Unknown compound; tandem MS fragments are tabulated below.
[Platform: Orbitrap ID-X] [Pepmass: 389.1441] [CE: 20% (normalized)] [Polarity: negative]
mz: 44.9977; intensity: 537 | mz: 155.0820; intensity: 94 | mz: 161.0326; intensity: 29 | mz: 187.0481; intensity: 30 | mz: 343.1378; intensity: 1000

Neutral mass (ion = [M+HCOO]-): 389.1441 - 44.9982 = 344.1459 Da.
Formula: C15H19F3N4O2, -0.3 ppm, RDBE 7 (one of 34 candidates at 5 ppm).
Here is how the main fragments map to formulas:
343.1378 C15H18F3N4O2-, loss of formic acid from the adduct (CH2O2)
187.0481 C8H6F3N2-, loss of C8H14N2O4
155.0820 C7H11N2O2-, loss of C9H9F3N2O2
Observed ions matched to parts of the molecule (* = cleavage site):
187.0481 *CCN(*)c1ccnc(C(F)(F)F)c1
155.0820 *C(=O)CN(*)C(=O)NCC(C)C
Solution: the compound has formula C15H19F3N4O2 and SMILES CC(C)CNC(=O)N1CCN(c2ccnc(C(F)(F)F)c2)C(=O)C1.
